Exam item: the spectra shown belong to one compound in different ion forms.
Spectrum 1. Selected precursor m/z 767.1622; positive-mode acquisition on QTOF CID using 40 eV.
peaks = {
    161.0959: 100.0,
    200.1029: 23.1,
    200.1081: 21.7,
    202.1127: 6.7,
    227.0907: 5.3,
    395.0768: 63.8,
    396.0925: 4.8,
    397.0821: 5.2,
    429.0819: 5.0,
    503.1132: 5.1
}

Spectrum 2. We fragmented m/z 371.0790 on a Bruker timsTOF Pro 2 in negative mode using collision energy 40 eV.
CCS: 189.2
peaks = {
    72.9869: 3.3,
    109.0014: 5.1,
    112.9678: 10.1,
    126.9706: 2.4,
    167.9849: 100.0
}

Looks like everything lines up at 372.0865 from 767.1622 as [2M+Na]+, 372.0863 from 371.0790 as [M-H]- neutral.
formula	C15H15F3N4O2S
fragments	from the [2M+Na]+ precursor, 161.0959 C11H13O+
name	1-[cyclopropyl(4-methoxyphenyl)methyl]-3-[5-(trifluoromethyl)-1,3,4-thiadiazol-2-yl]urea
smiles	COc1ccc(C(NC(=O)Nc2nnc(C(F)(F)F)s2)C2CC2)cc1
